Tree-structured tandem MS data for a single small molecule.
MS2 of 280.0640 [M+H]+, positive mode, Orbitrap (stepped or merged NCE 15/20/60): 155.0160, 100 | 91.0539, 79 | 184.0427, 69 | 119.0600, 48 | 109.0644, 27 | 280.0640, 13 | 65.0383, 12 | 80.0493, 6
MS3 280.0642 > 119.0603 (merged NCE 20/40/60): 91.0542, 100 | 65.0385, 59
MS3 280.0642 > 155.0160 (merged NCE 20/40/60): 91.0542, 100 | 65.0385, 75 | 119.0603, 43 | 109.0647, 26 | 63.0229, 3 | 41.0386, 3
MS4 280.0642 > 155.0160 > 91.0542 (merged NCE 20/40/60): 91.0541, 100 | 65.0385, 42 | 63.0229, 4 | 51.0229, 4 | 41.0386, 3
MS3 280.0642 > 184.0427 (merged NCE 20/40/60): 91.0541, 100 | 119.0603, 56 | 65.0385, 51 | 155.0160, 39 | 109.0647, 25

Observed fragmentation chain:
C13H14NO4S+ -(C6H7NO2)-> C7H7O2S+ -(O2S)-> C7H7+
C13H14NO4S+ -(C5H4O2)-> C8H10NO2S+
Formula: C13H13NO4S
Smiles: C#CC1CCN(S(=O)(=O)c2ccc(C)cc2)C(=O)O1
